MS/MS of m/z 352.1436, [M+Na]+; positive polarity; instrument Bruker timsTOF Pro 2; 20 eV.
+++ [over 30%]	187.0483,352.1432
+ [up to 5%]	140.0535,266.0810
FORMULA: C18H20FN3O2
SMILES: Cc1ccn(C)c(=O)c1NC(=O)N1CCc2cccc(F)c2C1C
